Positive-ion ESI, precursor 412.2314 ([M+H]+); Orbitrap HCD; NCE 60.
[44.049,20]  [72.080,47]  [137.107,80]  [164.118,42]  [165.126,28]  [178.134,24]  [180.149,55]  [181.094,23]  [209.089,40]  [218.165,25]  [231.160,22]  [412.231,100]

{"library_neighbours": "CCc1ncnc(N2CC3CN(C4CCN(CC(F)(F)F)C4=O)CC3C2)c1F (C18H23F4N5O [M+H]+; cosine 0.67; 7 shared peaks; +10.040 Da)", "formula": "C20H28F3N5O", "fragments": "180.149 C10H18N3+, 137.107 C8H13N2+, 72.080 C4H10N+", "smiles": "CC(C)(C)c1ccc(N2CC3CN(C4CCN(CC(F)(F)F)C4=O)CC3C2)nn1"}
